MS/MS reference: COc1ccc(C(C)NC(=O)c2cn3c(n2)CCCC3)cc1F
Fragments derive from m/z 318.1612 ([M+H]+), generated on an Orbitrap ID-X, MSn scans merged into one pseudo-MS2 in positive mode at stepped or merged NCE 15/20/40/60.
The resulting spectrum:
{"mz": 51.0229, "int": 5}
{"mz": 52.0182, "int": 12} (C3H2N+)
{"mz": 77.0386, "int": 8} (C6H5+)
{"mz": 79.0290, "int": 6} (C4H3N2+)
{"mz": 94.0651, "int": 6}
{"mz": 95.0492, "int": 7}
{"mz": 103.0543, "int": 19} (C8H7+)
{"mz": 107.0240, "int": 6} (C5H3N2O+)
{"mz": 109.0448, "int": 31} (C7H6F+)
{"mz": 121.0760, "int": 8} (C7H9N2+)
{"mz": 125.0345, "int": 22}
{"mz": 138.0476, "int": 22} (C8H7FO+)
{"mz": 149.0710, "int": 29} (C8H9N2O+)
{"mz": 153.0710, "int": 86} (C9H10FO+)
{"mz": 166.0977, "int": 56} (C8H12N3O+)
{"mz": 167.0816, "int": 100}
